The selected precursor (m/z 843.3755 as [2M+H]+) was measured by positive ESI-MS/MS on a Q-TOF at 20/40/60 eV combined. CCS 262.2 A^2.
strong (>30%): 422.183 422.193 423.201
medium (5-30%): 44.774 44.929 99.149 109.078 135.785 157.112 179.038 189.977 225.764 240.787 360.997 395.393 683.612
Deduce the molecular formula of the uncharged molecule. C19H22F3N7O
Compute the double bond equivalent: 11
Assigned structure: CN(C)c1ncc(CN2CCC(c3nc(-c4ccccn4)no3)(C(F)(F)F)C2)n1C
